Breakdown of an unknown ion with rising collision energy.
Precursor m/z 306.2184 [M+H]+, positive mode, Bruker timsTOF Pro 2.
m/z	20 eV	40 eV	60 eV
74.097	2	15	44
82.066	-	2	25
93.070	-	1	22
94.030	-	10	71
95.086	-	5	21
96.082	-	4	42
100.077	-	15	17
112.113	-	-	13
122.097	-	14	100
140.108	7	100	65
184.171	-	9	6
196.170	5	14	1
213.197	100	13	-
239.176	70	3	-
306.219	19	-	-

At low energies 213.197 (C12H25N2O+) dominates the spectrum; 122.097 (C8H12N+) does so at high energies.
So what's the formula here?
C17H27N3O2
Molecular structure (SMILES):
CCN(CC)C(=O)CCC1CCN(C(=O)c2ccc[nH]2)CC1
